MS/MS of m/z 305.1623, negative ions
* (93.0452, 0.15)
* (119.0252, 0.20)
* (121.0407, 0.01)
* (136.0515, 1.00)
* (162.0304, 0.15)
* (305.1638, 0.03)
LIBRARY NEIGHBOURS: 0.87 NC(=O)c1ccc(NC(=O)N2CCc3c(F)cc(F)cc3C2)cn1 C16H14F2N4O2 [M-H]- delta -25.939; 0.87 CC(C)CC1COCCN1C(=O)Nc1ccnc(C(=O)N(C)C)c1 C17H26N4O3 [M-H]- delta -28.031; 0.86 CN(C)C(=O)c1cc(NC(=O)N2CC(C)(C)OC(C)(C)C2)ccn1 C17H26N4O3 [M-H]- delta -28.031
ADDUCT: [M-H]-
CANDIDATE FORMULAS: C15H22N4O3 (+1.3 ppm), C13H24F2N4S (+2.0 ppm), C9H23N8O2P (+4.6 ppm), C14H27ClN2O3 (-4.7 ppm), C10H22F4N4O2 (+5.5 ppm); 15 CHNOPSFCl formulas within 10 ppm
FORMULA: C15H22N4O3
FRAGMENTS: 162.0304 C7H4N3O2-; 136.0515 C6H6N3O-; 119.0252 C6H3N2O-; 93.0452 C5H5N2-
SMILES: CC(C)CC1COCCN1C(=O)Nc1ccc(C(N)=O)nc1
INSTRUMENT: Bruker timsTOF Pro 2
COLLISION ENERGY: 40 eV
CCS: 178.2
